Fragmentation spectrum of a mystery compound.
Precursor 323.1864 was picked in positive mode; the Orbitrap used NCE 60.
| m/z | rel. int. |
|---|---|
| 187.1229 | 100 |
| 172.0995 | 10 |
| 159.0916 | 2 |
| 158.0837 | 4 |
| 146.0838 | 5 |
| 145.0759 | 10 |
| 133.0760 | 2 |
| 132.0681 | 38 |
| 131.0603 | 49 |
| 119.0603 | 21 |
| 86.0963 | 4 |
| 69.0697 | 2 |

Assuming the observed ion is [M+H]+, M is 323.1864 - 1.0073 = 322.1791 Da.
Taking C19H22N4O from the 13 candidates at 5 ppm (-0.7 ppm error, RDBE 11).
Fragment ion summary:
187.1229 C12H15N2+, loss of C7H8N2O
172.0995 C11H12N2+, loss of C8H11N2O
158.0837 C10H10N2+, loss of C9H13N2O
146.0838 C9H10N2+, loss of C10H13N2O
145.0759 C9H9N2+, loss of C10H14N2O
132.0681 C8H8N2+, loss of C11H15N2O
131.0603 C8H7N2+, loss of C11H16N2O
119.0603 C7H7N2+, loss of C12H16N2O
86.0963 C5H12N+, loss of C14H11N3O
Likely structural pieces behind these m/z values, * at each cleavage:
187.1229 *C(c1nc2ccccc2[nH]1)C(C)CC
158.0837 *C(C)C(*)c1nc2ccccc2[nH]1
132.0681 *C(*)c1nc2ccccc2[nH]1
131.0603 *C(*)c1nc2ccccc2[nH]1
We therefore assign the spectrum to CCC(C)C(NC(=O)Nc1ccccc1)c1nc2ccccc2[nH]1, a compound of formula C19H22N4O.
